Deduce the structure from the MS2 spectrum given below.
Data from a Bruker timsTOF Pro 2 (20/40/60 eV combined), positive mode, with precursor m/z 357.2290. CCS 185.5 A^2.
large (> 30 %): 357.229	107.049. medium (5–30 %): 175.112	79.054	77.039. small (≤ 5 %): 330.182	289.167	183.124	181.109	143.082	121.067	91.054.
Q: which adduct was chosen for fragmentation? [M+H]+
Suggest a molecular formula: C20H28N4O2
Elucidated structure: COC1CN(Cc2ccccc2OC2CCCC2)CC1c1cn(C)nn1
